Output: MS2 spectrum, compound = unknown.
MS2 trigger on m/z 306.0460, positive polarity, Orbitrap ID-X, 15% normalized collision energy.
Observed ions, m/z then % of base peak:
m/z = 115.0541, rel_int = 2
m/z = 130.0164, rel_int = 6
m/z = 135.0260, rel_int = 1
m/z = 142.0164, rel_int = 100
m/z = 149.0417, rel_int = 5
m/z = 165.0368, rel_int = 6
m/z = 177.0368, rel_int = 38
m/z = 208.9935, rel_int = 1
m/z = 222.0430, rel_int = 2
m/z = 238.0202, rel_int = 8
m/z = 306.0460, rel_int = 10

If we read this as [M+H]+, the neutral should be 306.0460 - 1.0073 = 305.0387 Da.
28 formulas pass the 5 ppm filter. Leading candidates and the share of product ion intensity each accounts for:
C13H12N3O2PS -0.2 ppm, 100%
C14H12ClN3OS -0.8 ppm, 100%
C11H15NO5S2 -1.4 ppm, 100%
C12H8FN5O2S +1.5 ppm, 100%
Coverage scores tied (C14H12ClN3OS, C11H15NO5S2); formula set to C14H12ClN3OS (-0.8 ppm, RDBE 10).
Fragment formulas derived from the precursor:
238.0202 C10H9ClN3S+, loss of C4H4O
177.0368 C10H9OS+, loss of C4H4ClN3
165.0368 C9H9OS+, loss of C5H4ClN3
149.0417 C9H9S+, loss of C5H4ClN3O
142.0164 C5H5ClN3+, loss of C9H8OS
130.0164 C4H5ClN3+, loss of C10H8OS
Fragment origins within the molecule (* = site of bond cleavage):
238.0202 *C(CNc1ncc(Cl)cn1)c1ccsc1
177.0368 *CC(c1ccsc1)c1ccco1
165.0368 *C(c1ccsc1)c1ccco1
142.0164 *CNc1ncc(Cl)cn1
Confirmed: Clc1cnc(NCC(c2ccsc2)c2ccco2)nc1 (C14H12ClN3OS).
